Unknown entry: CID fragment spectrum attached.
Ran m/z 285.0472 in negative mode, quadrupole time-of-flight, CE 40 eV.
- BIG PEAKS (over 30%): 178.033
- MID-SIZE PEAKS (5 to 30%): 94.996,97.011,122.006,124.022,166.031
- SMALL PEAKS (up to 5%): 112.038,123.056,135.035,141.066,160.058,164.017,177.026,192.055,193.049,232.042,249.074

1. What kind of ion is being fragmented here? [M-H]-
2. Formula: C12H15ClN2O2S
3. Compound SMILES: O=C1CCC(C(=O)NCCc2ccc(Cl)s2)CN1
